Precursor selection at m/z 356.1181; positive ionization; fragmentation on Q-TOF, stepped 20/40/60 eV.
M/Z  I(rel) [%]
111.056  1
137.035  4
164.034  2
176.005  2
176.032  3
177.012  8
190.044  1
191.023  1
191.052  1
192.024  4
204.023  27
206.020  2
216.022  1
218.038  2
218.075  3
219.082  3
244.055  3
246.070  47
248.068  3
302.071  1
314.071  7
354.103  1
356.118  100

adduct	[M+H]+
neutral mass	355.1103
formula	C17H17N5O2S
fragments	314.071 C14H12N5O2S+, 246.070 C12H12N3OS+, 244.055 C12H10N3OS+, 218.075 C11H12N3S+, 204.023 C9H6N3OS+, 192.024 C8H6N3OS+, 177.012 C8H5N2OS+, 137.035 C6H5N2O2+
smiles	c1(C(=O)Nc2ccc3nc(N4CCCC4)sc3c2)ccc(=O)n(C)n1
name	1-methyl-6-oxo-N-[2-(pyrrolidin-1-yl)-1,3-benzothiazol-6-yl]-1,6-dihydropyridazine-3-carboxamide
